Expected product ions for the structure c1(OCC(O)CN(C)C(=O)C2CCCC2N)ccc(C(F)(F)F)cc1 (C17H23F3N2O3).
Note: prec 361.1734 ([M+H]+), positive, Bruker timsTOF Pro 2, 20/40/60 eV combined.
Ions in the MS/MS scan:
abundant, >30%: 250.106 361.174 343.163
less abundant, 5-30%: 112.077 232.095 70.066 201.053 84.081 145.027 67.055 175.037 69.070 88.076
